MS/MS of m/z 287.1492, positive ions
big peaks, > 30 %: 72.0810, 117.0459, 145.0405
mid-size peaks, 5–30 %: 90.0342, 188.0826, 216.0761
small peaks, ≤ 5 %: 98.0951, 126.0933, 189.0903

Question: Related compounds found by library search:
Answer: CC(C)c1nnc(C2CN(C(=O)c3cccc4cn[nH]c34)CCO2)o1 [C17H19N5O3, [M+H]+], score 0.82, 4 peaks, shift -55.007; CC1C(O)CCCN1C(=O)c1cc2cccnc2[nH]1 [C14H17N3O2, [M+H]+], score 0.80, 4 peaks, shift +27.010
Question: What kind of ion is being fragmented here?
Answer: [M+H]+
Question: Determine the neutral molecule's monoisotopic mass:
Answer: 286.1430
Question: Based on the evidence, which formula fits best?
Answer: C15H18N4O2
Question: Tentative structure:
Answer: C(=O)(C(C)NC(=O)c1ccc2cn[nH]c2c1)N1CCCC1
Question: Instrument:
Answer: Bruker timsTOF Pro 2
Question: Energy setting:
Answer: stepped 20/40/60 eV
Question: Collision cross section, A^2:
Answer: 168.8
